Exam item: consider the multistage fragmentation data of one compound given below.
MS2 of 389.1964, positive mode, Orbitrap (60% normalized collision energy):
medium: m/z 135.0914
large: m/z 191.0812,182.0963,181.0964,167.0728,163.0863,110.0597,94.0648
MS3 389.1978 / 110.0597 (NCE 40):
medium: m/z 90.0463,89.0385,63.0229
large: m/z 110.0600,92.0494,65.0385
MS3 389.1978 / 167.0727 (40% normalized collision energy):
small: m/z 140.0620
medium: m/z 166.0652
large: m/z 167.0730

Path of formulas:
C23H25N4O2+, minus C11H16N3O2 gives C12H9N+
- Fragmented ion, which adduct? [M+H]+
- Suggest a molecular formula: C23H24N4O2
- Compound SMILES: Cc1ccc(Cc2ccccn2)cc1NC(=O)c1cncc(N2CCOCC2)c1
